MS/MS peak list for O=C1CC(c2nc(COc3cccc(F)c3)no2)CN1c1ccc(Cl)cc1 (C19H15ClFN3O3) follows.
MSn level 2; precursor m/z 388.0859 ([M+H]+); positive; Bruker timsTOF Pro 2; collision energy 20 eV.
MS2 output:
BEGIN PEAKS
221.073 -> I=100
388.086 -> I=83
249.067 -> I=59
140.027 -> I=46
194.037 -> I=24
167.062 -> I=23
150.035 -> I=17
125.040 -> I=10
222.032 -> I=7
276.054 -> I=2
97.045 -> I=2
END PEAKS
Collision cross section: 182.4
